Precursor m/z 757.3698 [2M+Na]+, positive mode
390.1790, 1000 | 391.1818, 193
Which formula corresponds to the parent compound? C21H25N3O3
MS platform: Bruker timsTOF Pro 2
Which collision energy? 40 eV
CCS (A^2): 274.5
